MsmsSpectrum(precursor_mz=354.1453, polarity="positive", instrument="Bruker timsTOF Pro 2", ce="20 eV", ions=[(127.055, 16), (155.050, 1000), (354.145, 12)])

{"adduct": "[M+H]+", "formula": "C19H19N3O4", "precursor_ion": "C19H20N3O4+", "smiles": "COCc1nc(C2COCCN2C(=O)c2cccc3ccccc23)no1"}
